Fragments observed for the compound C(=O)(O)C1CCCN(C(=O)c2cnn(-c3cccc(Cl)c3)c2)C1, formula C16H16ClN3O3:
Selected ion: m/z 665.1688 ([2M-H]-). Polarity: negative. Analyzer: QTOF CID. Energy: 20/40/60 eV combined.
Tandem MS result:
Peak m/z:
150.012; 177.023; 332.080
Height:
4; 9; 100
Collision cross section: 242.4
